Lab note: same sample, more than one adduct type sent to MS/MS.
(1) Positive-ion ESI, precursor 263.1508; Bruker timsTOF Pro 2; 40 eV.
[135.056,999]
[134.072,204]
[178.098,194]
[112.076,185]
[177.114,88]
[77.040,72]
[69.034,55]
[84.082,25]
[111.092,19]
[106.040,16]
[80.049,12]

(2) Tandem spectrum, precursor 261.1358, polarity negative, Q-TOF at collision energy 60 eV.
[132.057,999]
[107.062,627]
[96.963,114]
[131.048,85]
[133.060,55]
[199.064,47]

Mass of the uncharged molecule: 262.1435 from 263.1508 as [M+H]+; 262.1431 from 261.1358 as [M-H]-.
{"formula": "C13H18N4O2", "fragments": "from the [M-H]- precursor, 199.064 C10H7N4O-; 132.057 C7H6N3-; 107.062 C6H7N2-", "smiles": "N1(C(=O)c2n[nH]c3c2CCC3)CCNC(=O)C1(C)C"}
